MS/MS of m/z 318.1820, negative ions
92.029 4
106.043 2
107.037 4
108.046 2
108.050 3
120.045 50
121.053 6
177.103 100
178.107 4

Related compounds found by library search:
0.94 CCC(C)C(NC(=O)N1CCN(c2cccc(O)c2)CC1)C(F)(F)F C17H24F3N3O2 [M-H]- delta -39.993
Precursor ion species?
[M-H]-
Theoretical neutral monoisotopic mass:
319.1896
Elemental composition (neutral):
C17H25N3O3
Give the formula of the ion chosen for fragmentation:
C17H24N3O3-
Connectivity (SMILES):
Oc1cccc(N2CCN(C(=O)NC3CCOC3(C)C)CC2)c1
Instrument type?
Bruker timsTOF Pro 2
Energy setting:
40 eV
CCS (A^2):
190.8
